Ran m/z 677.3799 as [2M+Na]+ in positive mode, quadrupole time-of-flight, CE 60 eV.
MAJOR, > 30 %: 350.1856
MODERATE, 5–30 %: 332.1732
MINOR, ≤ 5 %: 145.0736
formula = C19H25N3O2
precursor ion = C38H50N6NaO4+
fragments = 332.1732 C19H23N3NaO+
smiles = Cc1ccc(CC(CO)NC(=O)c2cn3c(n2)CCCC3)cc1C
